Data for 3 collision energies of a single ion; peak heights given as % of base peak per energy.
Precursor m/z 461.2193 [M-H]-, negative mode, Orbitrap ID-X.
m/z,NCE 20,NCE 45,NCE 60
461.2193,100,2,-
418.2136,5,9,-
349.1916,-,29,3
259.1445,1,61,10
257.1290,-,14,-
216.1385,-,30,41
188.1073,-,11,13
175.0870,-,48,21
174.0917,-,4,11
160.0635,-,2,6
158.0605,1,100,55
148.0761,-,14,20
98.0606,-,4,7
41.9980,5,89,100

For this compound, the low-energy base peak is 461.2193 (C26H29N4O4-) and the high-energy base peak is 41.9980 (CNO-).
{"formula": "C26H30N4O4", "smiles": "Cc1cc(C)cc(C(=O)N2CCCC(C(=O)NCc3cccc(C4(C)NC(=O)NC4=O)c3)C2)c1"}
